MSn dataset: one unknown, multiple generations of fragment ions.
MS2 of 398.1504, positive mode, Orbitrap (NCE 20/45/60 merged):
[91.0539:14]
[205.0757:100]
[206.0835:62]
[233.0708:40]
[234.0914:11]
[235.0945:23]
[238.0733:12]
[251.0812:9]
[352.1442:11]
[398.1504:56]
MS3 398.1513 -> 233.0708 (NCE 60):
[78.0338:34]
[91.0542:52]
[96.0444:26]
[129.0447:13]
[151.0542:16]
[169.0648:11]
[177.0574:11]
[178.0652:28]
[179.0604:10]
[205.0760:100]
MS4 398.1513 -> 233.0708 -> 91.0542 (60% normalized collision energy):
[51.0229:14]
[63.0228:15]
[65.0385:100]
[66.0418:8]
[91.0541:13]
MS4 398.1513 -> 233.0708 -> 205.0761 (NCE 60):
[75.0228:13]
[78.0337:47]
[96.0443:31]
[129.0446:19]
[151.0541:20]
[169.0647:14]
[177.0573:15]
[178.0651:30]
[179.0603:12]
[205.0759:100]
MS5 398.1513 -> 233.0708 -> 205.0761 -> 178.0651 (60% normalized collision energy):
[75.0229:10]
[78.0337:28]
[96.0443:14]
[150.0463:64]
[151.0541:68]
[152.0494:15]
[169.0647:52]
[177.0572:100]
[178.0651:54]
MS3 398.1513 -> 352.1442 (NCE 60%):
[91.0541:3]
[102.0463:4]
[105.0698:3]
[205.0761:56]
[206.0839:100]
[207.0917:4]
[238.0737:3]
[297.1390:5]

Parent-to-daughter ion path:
C24H20N3O3+ -(C9H11NO2)-> C15H9N2O+ -(C8H2N2O)-> C7H7+
C24H20N3O3+ -(C9H11NO2)-> C15H9N2O+ -(CO)-> C14H9N2+ -(CHN)-> C13H8N+
C24H20N3O3+ -(CH2O2)-> C23H18N3O+
1. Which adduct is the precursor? [M+H]+
2. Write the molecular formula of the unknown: C24H19N3O3
3. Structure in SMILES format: O=C(NC(Cc1ccccc1)C(=O)O)c1cc(-c2ccccn2)nc2ccccc12
